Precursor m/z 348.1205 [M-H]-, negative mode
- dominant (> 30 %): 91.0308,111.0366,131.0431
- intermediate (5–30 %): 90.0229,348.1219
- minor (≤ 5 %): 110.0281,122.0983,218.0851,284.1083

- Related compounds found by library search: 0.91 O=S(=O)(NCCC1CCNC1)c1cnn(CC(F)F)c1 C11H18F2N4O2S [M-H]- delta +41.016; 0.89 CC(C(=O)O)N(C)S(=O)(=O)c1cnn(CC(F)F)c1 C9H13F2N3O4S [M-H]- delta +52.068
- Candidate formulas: C14H21F2N3O3S (+1.7 ppm), C17H15N7O2 (-2.7 ppm), C12H26F2NO4PS (-3.0 ppm); 75 CHNOPSFCl formulas within 10 ppm
- Which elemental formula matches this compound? C14H21F2N3O3S
- Which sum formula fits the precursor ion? C14H20F2N3O3S-
- Give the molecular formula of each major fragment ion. 284.1083 C12H18N3O3S-, 131.0431 C5H5F2N2-, 111.0366 C5H4FN2-, 90.0229 C5H2N2-
- How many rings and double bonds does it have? 5
- Which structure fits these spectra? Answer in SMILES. O=S(=O)(NC1CCOC2(CCCC2)C1)c1cnn(CC(F)F)c1
- Instrument: Bruker timsTOF Pro 2
- CE: 40 eV
- CCS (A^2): 181.1
